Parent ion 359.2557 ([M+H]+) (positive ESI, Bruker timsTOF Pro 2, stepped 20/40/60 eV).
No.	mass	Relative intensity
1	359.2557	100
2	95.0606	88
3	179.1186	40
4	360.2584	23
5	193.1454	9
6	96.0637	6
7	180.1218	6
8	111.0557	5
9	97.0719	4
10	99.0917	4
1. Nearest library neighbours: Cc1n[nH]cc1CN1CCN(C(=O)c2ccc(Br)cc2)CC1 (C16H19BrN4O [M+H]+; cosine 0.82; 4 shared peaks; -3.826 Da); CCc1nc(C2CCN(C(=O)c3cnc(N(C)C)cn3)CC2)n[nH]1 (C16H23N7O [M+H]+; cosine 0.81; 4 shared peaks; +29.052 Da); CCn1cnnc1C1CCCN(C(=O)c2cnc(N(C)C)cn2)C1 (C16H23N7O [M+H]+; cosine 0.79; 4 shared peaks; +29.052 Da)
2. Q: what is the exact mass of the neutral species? 358.2481
3. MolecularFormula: C19H30N6O
4. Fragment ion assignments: 193.1454 C10H17N4+; 179.1186 C10H15N2O+; 95.0606 C5H7N2+
5. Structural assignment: Cn1cc(CN2CCN(CC3CCCOC3c3nccn3C)CC2)cn1
6. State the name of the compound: 1-{[(2R,3S)-2-(1-methyl-1H-imidazol-2-yl)oxan-3-yl]methyl}-4-[(1-methyl-1H-pyrazol-4-yl)methyl]piperazine
